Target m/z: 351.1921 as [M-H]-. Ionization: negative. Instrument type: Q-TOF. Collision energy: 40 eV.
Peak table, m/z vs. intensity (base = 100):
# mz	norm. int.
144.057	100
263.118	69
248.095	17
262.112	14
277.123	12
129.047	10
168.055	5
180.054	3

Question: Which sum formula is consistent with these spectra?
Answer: C19H24N6O
Question: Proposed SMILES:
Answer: CCN1CCOC(CNc2ccnc3ccncc23)C1c1ccnn1C
